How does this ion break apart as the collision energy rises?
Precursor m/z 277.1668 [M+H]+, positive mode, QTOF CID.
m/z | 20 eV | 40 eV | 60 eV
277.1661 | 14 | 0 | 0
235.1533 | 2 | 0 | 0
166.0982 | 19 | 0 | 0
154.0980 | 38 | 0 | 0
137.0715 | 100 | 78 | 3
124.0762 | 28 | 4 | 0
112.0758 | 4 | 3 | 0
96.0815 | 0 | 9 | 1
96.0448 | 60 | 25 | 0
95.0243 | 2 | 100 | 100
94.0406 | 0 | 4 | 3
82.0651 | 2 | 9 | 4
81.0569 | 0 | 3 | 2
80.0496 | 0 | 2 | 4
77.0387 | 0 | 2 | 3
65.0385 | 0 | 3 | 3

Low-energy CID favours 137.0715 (C7H9N2O+), whereas high-energy CID favours 95.0243 (C4H3N2O+).
{"fragments": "166.0982 C8H12N3O+; 154.0980 C7H12N3O+; 137.0715 C7H9N2O+; 124.0762 C7H10NO+; 96.0448 C5H6NO+; 95.0243 C4H3N2O+", "formula": "C14H20N4O2", "smiles": "o1nc(CC)c(CNC(=O)c2ccn(C(C)C)n2)c1C"}
